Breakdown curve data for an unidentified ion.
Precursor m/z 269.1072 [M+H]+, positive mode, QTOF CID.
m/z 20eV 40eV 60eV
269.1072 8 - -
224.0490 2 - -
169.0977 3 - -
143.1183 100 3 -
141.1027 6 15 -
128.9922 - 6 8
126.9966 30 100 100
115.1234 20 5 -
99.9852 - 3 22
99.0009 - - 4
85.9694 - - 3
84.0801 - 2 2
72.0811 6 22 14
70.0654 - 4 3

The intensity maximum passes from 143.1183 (C7H15N2O+) at low energy to 126.9966 (C4H3N2OS+) at high energy.
Main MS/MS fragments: 143.1183 C7H15N2O+, 141.1027 C7H13N2O+, 126.9966 C4H3N2OS+, 115.1234 C6H15N2+, 72.0811 C4H10N+. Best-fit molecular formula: C11H16N4O2S. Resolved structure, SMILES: CCN1CCCN(C(=O)Nc2nccs2)CC1=O.
